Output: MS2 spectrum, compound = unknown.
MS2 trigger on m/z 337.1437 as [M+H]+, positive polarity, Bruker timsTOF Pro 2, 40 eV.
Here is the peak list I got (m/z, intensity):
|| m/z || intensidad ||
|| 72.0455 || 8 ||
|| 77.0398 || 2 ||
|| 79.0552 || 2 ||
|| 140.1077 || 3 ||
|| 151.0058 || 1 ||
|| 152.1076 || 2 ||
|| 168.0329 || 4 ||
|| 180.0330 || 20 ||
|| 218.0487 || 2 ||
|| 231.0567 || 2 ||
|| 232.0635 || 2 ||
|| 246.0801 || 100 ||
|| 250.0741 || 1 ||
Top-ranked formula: C16H21ClN4O2. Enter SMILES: Cc1nc(N2CCCC(O)(CC(=O)N(C)C)C2)c(Cl)cc1C#N.
